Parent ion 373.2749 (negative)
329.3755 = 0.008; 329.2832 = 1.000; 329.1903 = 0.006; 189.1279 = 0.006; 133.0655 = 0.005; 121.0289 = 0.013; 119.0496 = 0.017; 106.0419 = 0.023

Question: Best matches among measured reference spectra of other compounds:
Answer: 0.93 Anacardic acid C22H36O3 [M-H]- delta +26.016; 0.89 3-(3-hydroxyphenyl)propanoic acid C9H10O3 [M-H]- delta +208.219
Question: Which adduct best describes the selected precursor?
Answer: [M-H]-
Question: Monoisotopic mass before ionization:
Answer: 374.2821
Question: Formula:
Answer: C24H38O3
Question: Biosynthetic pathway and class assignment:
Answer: Polyketides > Aromatic polyketides
Question: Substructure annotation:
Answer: carboxylic acid, phenol, benzene ring, long alkyl chain
Question: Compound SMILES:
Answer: CCCCCCC=CCCCCCCCCCc1cccc(O)c1C(=O)O
Question: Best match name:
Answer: Ginkgolic acid C17:1
Question: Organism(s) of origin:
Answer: Ginkgo biloba
Question: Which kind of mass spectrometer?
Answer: Orbitrap ID-X
Question: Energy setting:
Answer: 45% (normalized)
